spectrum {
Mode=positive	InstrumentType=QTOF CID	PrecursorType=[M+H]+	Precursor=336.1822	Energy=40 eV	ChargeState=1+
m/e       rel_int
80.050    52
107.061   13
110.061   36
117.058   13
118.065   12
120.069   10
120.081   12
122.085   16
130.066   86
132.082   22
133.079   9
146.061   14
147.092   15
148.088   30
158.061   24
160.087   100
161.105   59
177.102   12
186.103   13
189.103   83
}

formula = C19H21N5O
smiles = c1(C)cc(C)nc(NCC2CC(=O)N(C)C2c2ccncc2)c1C#N
